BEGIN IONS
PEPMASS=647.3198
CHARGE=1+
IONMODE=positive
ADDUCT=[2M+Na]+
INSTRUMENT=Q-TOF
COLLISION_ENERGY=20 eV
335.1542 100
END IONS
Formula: C16H22F2N2O2
